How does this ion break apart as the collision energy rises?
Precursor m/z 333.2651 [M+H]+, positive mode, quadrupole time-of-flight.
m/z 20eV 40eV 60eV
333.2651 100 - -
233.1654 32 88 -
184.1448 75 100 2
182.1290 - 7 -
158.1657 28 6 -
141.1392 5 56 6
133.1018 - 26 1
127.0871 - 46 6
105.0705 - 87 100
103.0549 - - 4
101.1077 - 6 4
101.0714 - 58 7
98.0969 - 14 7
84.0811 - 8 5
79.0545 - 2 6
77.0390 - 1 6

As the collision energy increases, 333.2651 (C19H33N4O+) gives way to 105.0705 (C8H9+) as the dominant ion.
{"fragments": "233.1654 C14H21N2O+; 184.1448 C9H18N3O+; 158.1657 C8H20N3+; 141.1392 C8H17N2+; 133.1018 C10H13+; 127.0871 C6H11N2O+; 105.0705 C8H9+; 101.0714 C4H9N2O+", "formula": "C19H32N4O", "smiles": "Cc1cccc(C(C)CNC(=O)NC(C)CN2CCN(C)CC2)c1"}
